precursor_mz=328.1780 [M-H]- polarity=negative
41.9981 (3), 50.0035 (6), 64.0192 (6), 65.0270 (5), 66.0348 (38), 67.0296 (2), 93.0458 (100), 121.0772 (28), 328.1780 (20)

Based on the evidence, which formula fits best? C17H23N5O2
What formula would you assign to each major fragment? 121.0772 C7H9N2-; 93.0458 C5H5N2-; 66.0348 C4H4N-
Any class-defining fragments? 41.9981 = cyanate
Substructures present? amide; alcohol; pyrazole
Candidate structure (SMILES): O=C(NC1CC(Cn2cccn2)CC1O)c1[nH]ncc1C1CCC1
Which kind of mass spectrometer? Orbitrap ID-X, MSn scans merged into one pseudo-MS2
Collision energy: merged NCE 20/40/45/60
